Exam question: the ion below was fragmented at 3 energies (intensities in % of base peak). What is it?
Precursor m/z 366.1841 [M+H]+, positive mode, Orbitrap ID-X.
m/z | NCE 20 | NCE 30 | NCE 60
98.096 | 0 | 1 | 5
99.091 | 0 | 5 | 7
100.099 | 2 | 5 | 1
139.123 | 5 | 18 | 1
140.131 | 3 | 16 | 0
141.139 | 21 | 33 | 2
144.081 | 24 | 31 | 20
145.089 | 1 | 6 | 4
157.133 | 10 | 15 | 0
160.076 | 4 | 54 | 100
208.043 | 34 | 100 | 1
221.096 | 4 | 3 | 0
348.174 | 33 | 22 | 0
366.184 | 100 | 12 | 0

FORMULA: C18H27N3O3S
SMILES: Cc1c(S(=O)(=O)N2CCN(CC(C)(C)O)CC2)c2ccccc2n1C
